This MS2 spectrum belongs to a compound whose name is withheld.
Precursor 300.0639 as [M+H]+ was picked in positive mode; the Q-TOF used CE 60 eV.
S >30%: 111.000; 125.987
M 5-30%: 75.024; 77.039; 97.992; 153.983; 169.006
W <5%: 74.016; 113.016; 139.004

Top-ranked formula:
C13H14ClNO5
Structure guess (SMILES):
C1(C(=O)O)CN(C(=O)c2cc(Cl)ccc2OC)CCO1
